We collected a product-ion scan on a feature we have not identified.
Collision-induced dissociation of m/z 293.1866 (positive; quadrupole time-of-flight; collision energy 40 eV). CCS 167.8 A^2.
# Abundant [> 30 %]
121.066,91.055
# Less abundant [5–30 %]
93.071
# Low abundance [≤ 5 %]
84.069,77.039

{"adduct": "[M+H]+", "precursor_ion": "C16H25N2O3+", "fragments": "121.066 C8H9O+, 93.071 C7H9+, 91.055 C7H7+", "diagnostic_ions": "91.055 = benzyl/tropylium", "formula": "C16H24N2O3", "smiles": "CCC(C(=O)O)N1CCN(Cc2ccccc2OC)CC1"}
